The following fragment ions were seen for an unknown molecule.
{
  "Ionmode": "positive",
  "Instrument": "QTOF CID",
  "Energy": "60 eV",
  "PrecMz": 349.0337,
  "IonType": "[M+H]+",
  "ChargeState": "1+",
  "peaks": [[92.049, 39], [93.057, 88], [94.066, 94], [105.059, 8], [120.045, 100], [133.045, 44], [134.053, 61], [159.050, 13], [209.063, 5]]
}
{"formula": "C16H14BrFN2O", "smiles": "O=C(Cc1ccncc1)NC1CC1c1ccc(Br)c(F)c1"}
